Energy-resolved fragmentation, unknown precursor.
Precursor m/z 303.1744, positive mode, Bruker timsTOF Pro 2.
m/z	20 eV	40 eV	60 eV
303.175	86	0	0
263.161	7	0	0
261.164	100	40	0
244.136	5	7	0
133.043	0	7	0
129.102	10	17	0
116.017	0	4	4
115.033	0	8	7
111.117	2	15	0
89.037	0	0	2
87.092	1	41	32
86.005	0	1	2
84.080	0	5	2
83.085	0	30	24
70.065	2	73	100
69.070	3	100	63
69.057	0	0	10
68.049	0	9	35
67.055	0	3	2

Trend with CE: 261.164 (C12H25N2O2S+) dominant early, 70.065 (C4H8N+) dominant late.
Q: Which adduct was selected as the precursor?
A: [M+H]+
Q: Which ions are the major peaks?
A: 261.164 C12H25N2O2S+, 129.102 C6H13N2O+, 111.117 C8H15+, 87.092 C4H11N2+, 83.085 C6H11+, 70.065 C4H8N+, 69.070 C5H9+, 68.049 C4H6N+
Q: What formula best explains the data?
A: C14H26N2O3S
Q: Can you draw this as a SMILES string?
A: CC(=O)NC1CCN(S(=O)(=O)CCC2CCCCC2)C1
